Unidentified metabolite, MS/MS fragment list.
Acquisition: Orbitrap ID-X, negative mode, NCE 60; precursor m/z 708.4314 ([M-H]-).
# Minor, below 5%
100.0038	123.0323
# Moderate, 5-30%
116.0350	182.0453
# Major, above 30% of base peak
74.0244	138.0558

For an [M-H]- ion, the uncharged species has mass 708.4314 + 1.0073 = 709.4387 Da.
How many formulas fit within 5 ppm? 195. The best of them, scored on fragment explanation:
C31H60FN7O10 +0.2 ppm, 100%
C37H58F3N5O5 -0.5 ppm, 100%
C35H63N7O4S2 +0.5 ppm, 100%
C38H63NO11 -2.0 ppm, 100%
Fragment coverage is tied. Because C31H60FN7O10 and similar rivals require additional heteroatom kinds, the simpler C38H63NO11 is chosen (-2.0 ppm; RDBE 8).
Which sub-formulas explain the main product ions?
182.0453 C8H8NO4-, loss of C30H54O7
138.0558 C7H8NO2-, loss of C31H54O9
123.0323 C6H5NO2-, loss of C32H57O9
116.0350 C4H6NO3-, loss of C34H56O8
74.0244 C2H4NO2-, loss of C36H58O9; glycinate
Top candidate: Fasciculic acid C, C38H63NO11, SMILES CC(O)(CC(=O)NCC(=O)O)CC(=O)OC1C(O)CC2(C)C3=C(CCC2C1(C)C)C1(C)CCC(C(CO)CCC(O)C(C)(C)O)C1(C)C(O)C3
Predicted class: Lipids and lipid-like molecules > Prenol lipids > Triterpenoids
